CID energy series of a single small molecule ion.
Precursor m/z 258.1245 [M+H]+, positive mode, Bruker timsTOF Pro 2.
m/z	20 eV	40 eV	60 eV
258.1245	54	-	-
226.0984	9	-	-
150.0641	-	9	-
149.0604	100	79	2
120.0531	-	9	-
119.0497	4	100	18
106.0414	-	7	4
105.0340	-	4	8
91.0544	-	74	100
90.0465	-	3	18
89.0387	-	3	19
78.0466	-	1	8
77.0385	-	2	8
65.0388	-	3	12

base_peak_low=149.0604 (C9H9O2+); base_peak_high=91.0544 (C7H7+)
Which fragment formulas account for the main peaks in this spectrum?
149.0604 C9H9O2+; 119.0497 C8H7O+; 91.0544 C7H7+; 90.0465 C7H6+; 89.0387 C7H5+
Formula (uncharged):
C14H15N3O2
What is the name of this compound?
methyl 3-{[(4-methylpyrimidin-2-yl)amino]methyl}benzoate
Q: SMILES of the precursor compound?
COC(=O)c1cccc(CNc2nccc(C)n2)c1
